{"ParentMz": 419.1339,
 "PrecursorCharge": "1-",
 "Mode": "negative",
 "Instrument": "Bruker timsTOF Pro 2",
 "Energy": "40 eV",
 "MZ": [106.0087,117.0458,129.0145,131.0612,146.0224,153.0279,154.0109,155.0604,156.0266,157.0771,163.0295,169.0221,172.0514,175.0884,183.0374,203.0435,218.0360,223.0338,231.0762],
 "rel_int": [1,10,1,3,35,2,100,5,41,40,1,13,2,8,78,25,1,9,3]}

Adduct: [M-H]-
Neutral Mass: 420.1409
Precursor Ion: C20H18F3N4O3-
Fragments: 183.0374 C8H5F2N2O-; 156.0266 C7H4F2NO-; 154.0109 C7H2F2NO-
Formula: C20H19F3N4O3
Rdbe: 12
Groups: amide, lactam, aniline nitrogen, benzene ring, aryl fluoride
Smiles: O=C(CNc1ccccc1N1CCCC1=O)NCC(=O)Nc1ccc(F)c(F)c1F
